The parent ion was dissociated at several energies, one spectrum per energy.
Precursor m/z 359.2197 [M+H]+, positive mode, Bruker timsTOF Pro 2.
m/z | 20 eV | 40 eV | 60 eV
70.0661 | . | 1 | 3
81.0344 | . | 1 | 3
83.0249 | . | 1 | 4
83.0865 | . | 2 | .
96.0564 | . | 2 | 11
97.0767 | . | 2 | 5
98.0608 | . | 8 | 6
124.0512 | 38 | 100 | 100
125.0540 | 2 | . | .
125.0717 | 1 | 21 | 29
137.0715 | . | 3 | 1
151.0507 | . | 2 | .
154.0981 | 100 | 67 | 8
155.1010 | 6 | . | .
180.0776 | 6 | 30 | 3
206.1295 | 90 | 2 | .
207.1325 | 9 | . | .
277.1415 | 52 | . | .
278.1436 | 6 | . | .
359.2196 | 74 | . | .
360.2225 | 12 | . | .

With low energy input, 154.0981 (C7H12N3O+) is the prominent product ion; with high energy input, 124.0512 (C5H6N3O+) is.
Assigned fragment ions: 277.1415 C12H17N6O2+, 206.1295 C11H16N3O+, 180.0776 C8H10N3O2+, 154.0981 C7H12N3O+, 125.0717 C6H9N2O+, 124.0512 C5H6N3O+, 96.0564 C4H6N3+
Formula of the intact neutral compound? C18H26N6O2
Enter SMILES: Cc1noc(C2CCN(C(=O)Nc3nn(C4CCCCC4)cc3C)C2)n1
